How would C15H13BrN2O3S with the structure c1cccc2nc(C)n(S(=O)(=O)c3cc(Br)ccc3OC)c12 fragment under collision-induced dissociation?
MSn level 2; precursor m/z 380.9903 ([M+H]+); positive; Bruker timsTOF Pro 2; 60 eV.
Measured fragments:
[74.015, 3]
[75.024, 11]
[76.031, 9]
[77.039, 7]
[78.047, 29]
[94.042, 8]
[131.061, 26]
[132.068, 22]
[141.941, 3]
[154.949, 100]
[169.937, 12]
[172.960, 4]
[182.956, 10]
